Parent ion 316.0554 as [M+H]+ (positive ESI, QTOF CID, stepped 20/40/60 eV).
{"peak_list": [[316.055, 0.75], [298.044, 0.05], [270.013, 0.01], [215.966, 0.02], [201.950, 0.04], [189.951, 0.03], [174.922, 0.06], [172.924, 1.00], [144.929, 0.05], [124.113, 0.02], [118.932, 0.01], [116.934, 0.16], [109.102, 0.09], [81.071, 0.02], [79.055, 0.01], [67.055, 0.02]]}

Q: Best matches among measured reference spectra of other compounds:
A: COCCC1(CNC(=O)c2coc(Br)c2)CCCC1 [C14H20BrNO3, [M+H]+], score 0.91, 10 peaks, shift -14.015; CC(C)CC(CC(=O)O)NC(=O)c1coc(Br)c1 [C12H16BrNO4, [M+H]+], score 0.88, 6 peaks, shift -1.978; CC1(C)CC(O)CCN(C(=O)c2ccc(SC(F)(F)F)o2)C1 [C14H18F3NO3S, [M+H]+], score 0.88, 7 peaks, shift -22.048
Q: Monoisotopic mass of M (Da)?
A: 315.0470
Q: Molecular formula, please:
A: C13H18BrNO3
Q: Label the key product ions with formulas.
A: 298.044 C13H17BrNO2+; 201.950 C6H5BrNO2+; 189.951 C5H5BrNO2+; 172.924 C5H2BrO2+; 144.929 C4H2BrO+; 116.934 C3H2Br+; 109.102 C8H13+
Q: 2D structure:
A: c1(C(=O)N2CCCC(CCO)CC2)cc(Br)co1
Q: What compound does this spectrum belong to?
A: 2-[1-(4-bromofuran-2-carbonyl)azepan-4-yl]ethan-1-ol
